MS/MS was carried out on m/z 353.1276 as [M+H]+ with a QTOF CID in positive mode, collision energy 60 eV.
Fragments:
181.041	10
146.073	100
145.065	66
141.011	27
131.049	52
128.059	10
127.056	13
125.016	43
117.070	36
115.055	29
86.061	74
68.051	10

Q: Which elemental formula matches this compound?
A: C17H21ClN2O4
Q: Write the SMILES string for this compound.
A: N1(C(C)=O)CC(O)CC1C(=O)NC1CCCOc2c(Cl)cccc21
Q: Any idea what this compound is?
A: (2R,4R)-1-acetyl-N-(9-chloro-2,3,4,5-tetrahydro-1-benzoxepin-5-yl)-4-hydroxypyrrolidine-2-carboxamide
